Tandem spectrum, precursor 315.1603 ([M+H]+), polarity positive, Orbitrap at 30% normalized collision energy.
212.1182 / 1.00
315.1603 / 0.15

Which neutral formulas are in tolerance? C20H18N4 (-0.4 ppm), C13H28Cl2N2O2 (+0.8 ppm), C19H22O4 (+3.9 ppm), C9H21ClF2N8 (-4.9 ppm); 19 CHNOPSFCl formulas within 5 ppm. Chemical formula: C20H18N4. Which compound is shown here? 5,7-dimethyl-N,2-diphenylimidazo[1,2-a]pyrimidin-3-amine. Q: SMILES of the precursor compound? Cc1cc(C)n2c(Nc3ccccc3)c(-c3ccccc3)nc2n1.
